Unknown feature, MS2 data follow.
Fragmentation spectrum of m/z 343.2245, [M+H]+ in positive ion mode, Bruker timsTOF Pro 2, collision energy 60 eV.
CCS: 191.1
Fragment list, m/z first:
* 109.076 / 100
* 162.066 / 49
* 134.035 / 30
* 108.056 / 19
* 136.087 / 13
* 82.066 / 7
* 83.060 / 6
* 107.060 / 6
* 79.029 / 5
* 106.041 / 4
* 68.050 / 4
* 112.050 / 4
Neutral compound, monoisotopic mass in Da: 342.2168. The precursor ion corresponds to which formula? C18H27N6O+. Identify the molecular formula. C18H26N6O. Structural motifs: urea, pyrazole, pyrimidine. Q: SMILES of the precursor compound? Cc1nn(C(C)(C)C)cc1C(C)NC(=O)Nc1cnc(C2CC2)nc1.
